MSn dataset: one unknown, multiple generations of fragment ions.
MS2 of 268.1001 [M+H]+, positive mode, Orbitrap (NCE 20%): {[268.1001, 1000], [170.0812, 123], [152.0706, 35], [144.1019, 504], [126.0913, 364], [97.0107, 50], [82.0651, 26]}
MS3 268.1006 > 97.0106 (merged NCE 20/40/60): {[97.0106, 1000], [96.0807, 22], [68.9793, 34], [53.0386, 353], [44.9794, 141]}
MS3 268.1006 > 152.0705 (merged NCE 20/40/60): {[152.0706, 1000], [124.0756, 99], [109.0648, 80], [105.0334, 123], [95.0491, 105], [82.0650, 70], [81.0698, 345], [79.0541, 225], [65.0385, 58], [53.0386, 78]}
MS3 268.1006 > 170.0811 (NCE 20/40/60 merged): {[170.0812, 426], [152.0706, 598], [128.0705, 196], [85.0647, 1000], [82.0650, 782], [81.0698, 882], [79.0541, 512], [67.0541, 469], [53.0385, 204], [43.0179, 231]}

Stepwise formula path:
C13H18NO3S+ -(C8H13NO3)-> C5H5S+
C13H18NO3S+ -(C5H8OS)-> C8H10NO2+
C13H18NO3S+ -(C5H6S)-> C8H12NO3+
{"formula": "C13H17NO3S", "smiles": "N1(C(=O)Cc2cccs2)CCC(CC(=O)O)CC1"}
